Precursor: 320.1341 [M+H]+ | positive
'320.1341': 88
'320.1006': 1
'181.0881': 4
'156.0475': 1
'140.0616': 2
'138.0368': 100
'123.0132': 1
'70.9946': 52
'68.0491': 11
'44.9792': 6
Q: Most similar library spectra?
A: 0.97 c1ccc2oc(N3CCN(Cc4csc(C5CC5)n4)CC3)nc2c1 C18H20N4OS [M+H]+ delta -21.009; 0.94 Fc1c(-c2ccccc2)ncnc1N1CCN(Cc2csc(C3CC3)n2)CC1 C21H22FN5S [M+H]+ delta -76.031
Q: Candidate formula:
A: C15H18FN5S
Q: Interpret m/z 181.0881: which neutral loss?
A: C7H9NS
Q: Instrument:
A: Orbitrap ID-X
Q: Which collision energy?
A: stepped or merged NCE 20/45/60
